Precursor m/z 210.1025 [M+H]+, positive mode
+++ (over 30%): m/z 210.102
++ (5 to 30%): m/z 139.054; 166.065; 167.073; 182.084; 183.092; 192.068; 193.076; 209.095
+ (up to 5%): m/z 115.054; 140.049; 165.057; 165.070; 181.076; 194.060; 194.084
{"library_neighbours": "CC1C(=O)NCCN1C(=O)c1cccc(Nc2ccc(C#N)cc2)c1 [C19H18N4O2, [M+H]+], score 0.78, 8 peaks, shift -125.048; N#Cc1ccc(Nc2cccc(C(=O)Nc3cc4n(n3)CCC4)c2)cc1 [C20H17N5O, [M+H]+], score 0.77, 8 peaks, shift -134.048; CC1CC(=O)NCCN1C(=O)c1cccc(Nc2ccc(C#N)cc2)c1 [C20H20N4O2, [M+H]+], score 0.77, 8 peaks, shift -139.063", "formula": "C13H11N3", "neutral_losses": "H3N (ammonia) to 193.076", "groups": "aniline nitrogen, benzene ring, pyridine", "smiles": "Nc1ccc2cc3ccc(N)cc3nc2c1", "name": "Proflavine", "instrument": "Orbitrap ID-X", "collision_energy": "NCE 20/60/75 merged"}
